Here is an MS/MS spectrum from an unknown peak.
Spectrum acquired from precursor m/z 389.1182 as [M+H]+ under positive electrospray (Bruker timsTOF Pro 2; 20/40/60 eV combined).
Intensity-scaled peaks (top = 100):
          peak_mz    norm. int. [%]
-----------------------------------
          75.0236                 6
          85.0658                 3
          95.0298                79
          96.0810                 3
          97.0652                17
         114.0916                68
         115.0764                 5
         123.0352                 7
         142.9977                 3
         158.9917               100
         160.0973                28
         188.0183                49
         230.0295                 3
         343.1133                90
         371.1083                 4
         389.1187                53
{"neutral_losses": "CH2O2 (formic acid (or H2O + CO)) to 343.1133", "formula": "C16H21FN2O6S", "groups": "carboxylic acid; amide; sulfonamide; benzene ring; aryl fluoride", "smiles": "O=C(CCNS(=O)(=O)c1ccc(F)cc1)NC(C(=O)O)C1CCCOC1", "name": "2-[3-(4-fluorobenzenesulfonamido)propanamido]-2-(oxan-3-yl)acetic acid"}
